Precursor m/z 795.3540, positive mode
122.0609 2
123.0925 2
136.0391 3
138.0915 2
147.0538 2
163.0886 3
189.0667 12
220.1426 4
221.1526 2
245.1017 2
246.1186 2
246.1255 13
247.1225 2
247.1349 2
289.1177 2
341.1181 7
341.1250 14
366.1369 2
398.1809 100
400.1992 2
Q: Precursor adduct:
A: [2M+H]+
Q: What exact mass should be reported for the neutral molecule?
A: 397.1750
Q: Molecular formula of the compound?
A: C20H23N5O4
Q: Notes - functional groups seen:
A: amide, lactam, nitro, benzene ring, pyrazole
Q: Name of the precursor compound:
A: 1-cyclopropyl-2-(1-methyl-1H-pyrazol-5-yl)-N-[(2-nitrophenyl)methyl]-6-oxopiperidine-3-carboxamide
Q: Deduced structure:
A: Cn1nccc1C1C(C(=O)NCc2ccccc2[N+](=O)[O-])CCC(=O)N1C1CC1
Q: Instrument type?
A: Bruker timsTOF Pro 2
Q: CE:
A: 20/40/60 eV combined
Q: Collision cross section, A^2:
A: 277.5
